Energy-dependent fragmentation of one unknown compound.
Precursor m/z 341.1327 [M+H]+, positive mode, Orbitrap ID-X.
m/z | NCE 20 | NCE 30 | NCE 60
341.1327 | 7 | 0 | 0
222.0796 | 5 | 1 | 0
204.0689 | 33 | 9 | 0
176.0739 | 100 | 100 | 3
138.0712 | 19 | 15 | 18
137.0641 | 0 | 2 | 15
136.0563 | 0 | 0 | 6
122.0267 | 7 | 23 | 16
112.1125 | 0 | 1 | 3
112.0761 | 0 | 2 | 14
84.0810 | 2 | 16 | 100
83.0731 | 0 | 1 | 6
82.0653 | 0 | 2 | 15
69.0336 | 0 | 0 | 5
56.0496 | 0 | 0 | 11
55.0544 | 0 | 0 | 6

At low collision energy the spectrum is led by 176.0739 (C7H14NO2S+); at high energy, 84.0810 (C5H10N+) takes over.
Which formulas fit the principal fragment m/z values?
204.0689 C8H14NO3S+; 176.0739 C7H14NO2S+; 138.0712 C8H9FN+; 122.0267 C3H8NO2S+; 112.0761 C6H10NO+; 84.0810 C5H10N+; 82.0653 C5H8N+; 56.0496 C3H6N+
State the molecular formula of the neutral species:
C16H21FN2O3S
Translate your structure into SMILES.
CCS(=O)(=O)N1CCC(C(=O)N2CCc3cc(F)ccc32)CC1
